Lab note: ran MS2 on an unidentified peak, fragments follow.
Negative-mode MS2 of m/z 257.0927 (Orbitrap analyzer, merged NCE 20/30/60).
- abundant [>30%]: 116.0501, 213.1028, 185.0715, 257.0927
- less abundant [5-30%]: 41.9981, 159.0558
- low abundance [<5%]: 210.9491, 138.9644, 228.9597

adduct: [M-H]-
formula: C14H14N2O3
groups: carboxylic acid; amide; benzene ring; indole
smiles: [nH]1c(C(=O)NC2(C(=O)O)CCC2)cc2ccccc12
